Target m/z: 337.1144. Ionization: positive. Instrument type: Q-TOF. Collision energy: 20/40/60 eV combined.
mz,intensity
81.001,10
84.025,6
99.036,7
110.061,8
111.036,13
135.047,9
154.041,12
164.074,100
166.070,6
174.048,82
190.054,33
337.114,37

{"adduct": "[M+H]+", "fragments": "190.054 C7H12NO3S+, 174.048 C6H6F2N3O+, 164.074 C6H14NO2S+", "formula": "C12H18F2N4O3S", "rdbe": "5", "smiles": "C1C(C)CS(=O)(=O)CCN1C(=O)Nc1cnn(CC(F)F)c1"}
